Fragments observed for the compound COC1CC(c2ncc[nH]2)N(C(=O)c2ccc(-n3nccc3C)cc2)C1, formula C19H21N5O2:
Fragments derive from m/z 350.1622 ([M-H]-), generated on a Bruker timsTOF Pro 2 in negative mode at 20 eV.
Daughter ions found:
105.046 92 C6H5N2-
117.045 23 C7H5N2-
141.045 39 C9H5N2-
182.072 56 C11H8N3-
200.083 333 C11H10N3O-
318.136 999 C18H16N5O-
350.163 134 C19H20N5O2-
Collision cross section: 192.8
